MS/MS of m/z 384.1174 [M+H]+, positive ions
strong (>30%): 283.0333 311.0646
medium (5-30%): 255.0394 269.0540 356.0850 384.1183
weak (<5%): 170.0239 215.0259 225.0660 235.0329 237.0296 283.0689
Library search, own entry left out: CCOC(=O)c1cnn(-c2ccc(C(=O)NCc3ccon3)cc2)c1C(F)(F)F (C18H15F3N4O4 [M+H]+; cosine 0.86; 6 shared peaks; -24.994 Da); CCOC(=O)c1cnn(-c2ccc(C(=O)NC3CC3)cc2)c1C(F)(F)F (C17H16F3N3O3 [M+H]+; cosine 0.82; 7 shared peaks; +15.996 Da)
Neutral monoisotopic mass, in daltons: 383.1093
Which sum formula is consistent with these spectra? C17H16F3N3O4
Parent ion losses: C2H4 (ethylene) to 356.0850
Identity: ethyl 1-[4-(3-hydroxyazetidine-1-carbonyl)phenyl]-5-(trifluoromethyl)-1H-pyrazole-4-carboxylate
Structure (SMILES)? c1(C(=O)OCC)cnn(-c2ccc(C(=O)N3CC(O)C3)cc2)c1C(F)(F)F
Which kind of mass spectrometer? Bruker timsTOF Pro 2
Energy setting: 40 eV
Collision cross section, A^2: 194.5
